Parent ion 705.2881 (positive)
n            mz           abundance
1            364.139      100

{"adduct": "[2M+Na]+", "formula": "C17H19N5O3", "fragments": "364.139 C17H19N5NaO3+", "rdbe": "11", "instrument": "Bruker timsTOF Pro 2", "collision_energy": "20 eV", "ccs": "252.0"}
